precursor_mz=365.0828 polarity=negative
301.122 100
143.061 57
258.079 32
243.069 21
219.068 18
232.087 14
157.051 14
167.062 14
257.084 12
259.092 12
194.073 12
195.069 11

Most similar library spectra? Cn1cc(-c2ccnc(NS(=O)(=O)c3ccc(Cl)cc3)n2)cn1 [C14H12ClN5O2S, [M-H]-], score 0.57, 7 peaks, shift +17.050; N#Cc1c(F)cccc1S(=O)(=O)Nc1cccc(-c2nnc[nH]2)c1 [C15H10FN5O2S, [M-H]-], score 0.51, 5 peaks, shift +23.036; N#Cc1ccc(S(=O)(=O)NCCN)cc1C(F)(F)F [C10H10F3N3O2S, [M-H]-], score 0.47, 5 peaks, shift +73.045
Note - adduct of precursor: [M-H]-
Exact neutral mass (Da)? 366.0899
Which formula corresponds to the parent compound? C17H14N6O2S
Predicted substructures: sulfonamide, benzene ring, pyridine, pyrazole, pyrimidine
Candidate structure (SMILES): Cn1cc(-c2ccnc(NS(=O)(=O)c3cccc4cnccc34)n2)cn1
Which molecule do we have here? N-[4-(1-methyl-1H-pyrazol-4-yl)pyrimidin-2-yl]isoquinoline-5-sulfonamide
MS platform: Bruker timsTOF Pro 2
Energy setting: 40 eV
CCS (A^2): 180.8
